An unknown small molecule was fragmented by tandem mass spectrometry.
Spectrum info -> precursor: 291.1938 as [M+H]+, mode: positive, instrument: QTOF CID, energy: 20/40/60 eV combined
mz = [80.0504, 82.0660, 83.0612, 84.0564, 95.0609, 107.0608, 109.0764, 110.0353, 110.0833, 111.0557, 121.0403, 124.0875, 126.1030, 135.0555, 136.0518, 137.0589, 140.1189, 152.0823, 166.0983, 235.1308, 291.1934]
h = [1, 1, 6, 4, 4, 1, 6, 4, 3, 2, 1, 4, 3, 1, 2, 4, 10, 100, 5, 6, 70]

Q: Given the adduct [M+H]+, what is the neutral mass? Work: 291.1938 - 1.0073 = 290.1865 Da.
Considering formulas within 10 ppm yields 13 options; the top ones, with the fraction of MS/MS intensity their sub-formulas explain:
C11H23FN6O2 -0.4 ppm, 28%
C12H27N4O2P -2.2 ppm, 26%
C14H22N6O +3.5 ppm, 95%
Consensus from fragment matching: C14H22N6O (+3.5 ppm error, RDBE 7).
Observed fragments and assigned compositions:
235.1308 C10H15N6O+, loss of butene (C4H8)
166.0983 C8H12N3O+, loss of C6H11N3
152.0823 C7H10N3O+, loss of C7H13N3
140.1189 C7H14N3+, loss of C7H9N3O
110.0353 C4H4N3O+, loss of C10H19N3
109.0764 C6H9N2+, loss of C8H14N4O
83.0612 C4H7N2+, loss of C10H16N4O
Annotation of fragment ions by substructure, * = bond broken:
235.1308 *n1cc(NC(=O)Nc2c(C)nn(C)c2C)cn1
166.0983 *C(=O)Nc1cnn(CC(C)C)c1
152.0823 *C(=O)Nc1c(C)nn(C)c1C
140.1189 *Nc1cnn(CC(C)C)c1
Compound: 3-[1-(2-methylpropyl)-1H-pyrazol-4-yl]-1-(1,3,5-trimethyl-1H-pyrazol-4-yl)urea. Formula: C14H22N6O. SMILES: n1cc(NC(=O)Nc2c(C)nn(C)c2C)cn1CC(C)C.
